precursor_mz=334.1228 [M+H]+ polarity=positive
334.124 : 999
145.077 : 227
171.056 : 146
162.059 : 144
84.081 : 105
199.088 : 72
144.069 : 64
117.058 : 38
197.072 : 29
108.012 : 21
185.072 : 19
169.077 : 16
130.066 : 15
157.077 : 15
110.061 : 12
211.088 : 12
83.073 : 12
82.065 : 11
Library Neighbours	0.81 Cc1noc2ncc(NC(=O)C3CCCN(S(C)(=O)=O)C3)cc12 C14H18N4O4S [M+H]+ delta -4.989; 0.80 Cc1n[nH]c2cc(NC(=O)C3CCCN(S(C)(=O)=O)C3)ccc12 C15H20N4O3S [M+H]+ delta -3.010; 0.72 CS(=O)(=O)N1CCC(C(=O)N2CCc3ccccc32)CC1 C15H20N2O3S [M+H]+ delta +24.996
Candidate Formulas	C24H15NO (+0.5 ppm), C16H19N3O3S (+2.4 ppm), C8H18ClF2N7O3 (+8.3 ppm), C10H24ClN3O5S (+9.0 ppm); 68 CHNOPSFCl formulas within 10 ppm
Formula	C16H19N3O3S
Fragments	199.088 C12H11N2O+, 171.056 C10H7N2O+, 162.059 C6H12NO2S+, 145.077 C9H9N2+, 144.069 C9H8N2+, 84.081 C5H10N+
Rdbe	9
Groups	amide, sulfonamide, benzene ring, pyridine, piperidine
Smiles	CS(=O)(=O)N1CCCC(C(=O)Nc2cnc3ccccc3c2)C1
Instrument	Bruker timsTOF Pro 2
Collision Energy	stepped 20/40/60 eV
Ccs	176.0
